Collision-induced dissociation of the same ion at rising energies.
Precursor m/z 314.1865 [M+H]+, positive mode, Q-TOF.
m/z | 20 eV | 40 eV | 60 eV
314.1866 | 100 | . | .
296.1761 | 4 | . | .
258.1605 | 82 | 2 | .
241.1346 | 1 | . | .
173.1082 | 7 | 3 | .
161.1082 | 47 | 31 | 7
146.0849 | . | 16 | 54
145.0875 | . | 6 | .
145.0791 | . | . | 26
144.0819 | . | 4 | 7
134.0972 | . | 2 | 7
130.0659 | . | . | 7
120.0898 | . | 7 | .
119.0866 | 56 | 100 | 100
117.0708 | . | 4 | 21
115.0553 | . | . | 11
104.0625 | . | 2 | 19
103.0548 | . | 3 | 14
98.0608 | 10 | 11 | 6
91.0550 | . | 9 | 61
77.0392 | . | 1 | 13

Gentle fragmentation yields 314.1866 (C18H24N3O2+) as the main ion, while stronger fragmentation makes 119.0866 (C9H11+) the main ion.
Question: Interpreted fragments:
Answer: 258.1605 C15H20N3O+; 161.1082 C10H13N2+; 146.0849 C9H10N2+; 119.0866 C9H11+; 117.0708 C9H9+; 104.0625 C8H8+; 103.0548 C8H7+; 98.0608 C5H8NO+
Question: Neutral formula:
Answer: C18H23N3O2
Question: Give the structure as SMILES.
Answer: CCC(=O)N1CCC(c2nc(Cc3cc(C)ccc3C)no2)C1
